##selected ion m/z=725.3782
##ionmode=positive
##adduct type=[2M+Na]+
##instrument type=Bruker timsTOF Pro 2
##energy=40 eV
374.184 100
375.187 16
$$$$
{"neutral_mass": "351.1947", "formula": "C21H25N3O2", "precursor_ion": "C42H50N6NaO4+", "fragments": "374.184 C21H25N3NaO2+"}
